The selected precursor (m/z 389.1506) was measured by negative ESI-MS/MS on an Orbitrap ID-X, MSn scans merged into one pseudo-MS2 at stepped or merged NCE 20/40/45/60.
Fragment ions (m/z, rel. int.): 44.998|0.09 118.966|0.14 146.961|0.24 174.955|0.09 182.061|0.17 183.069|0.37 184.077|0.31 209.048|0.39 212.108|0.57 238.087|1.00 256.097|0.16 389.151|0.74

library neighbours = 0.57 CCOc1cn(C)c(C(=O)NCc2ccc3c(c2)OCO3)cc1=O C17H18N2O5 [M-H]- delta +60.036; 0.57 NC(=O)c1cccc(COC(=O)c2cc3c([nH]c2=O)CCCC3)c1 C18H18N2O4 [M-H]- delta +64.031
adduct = [M-H]-
formula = C23H22N2O4
precursor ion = C23H21N2O4-
fragments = 238.087 C15H12NO2-; 212.108 C14H14NO-; 209.048 C13H7NO2-
smiles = CCN1C(=O)c2ccccc2Oc2ccc(C(=O)NC(C)Cc3ccco3)cc21
name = 10-ETHYL-N-[1-(2-FURYL)-2-PROPANYL]-11-OXO-10,11-DIHYDRODIBENZO[B,F][1,4]OXAZEPINE-8-CARBOXAMIDE
